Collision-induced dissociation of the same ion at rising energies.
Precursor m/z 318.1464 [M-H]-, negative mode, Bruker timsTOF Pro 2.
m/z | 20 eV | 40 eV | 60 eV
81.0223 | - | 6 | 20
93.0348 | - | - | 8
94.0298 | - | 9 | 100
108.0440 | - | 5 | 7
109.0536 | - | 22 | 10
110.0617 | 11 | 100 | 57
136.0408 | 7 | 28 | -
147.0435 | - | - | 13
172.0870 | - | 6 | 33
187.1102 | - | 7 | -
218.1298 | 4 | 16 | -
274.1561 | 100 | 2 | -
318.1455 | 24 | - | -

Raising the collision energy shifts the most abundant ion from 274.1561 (C15H20N3O2-) to 94.0298 (C5H4NO-).
FORMULA: C16H21N3O4
SMILES: C(C)Cn1nc(C)c(C(=O)NCc2cc(C(=O)O)c(C)o2)c1C
NAME: 5-{[(3,5-dimethyl-1-propyl-1H-pyrazol-4-yl)formamido]methyl}-2-methylfuran-3-carboxylic acid
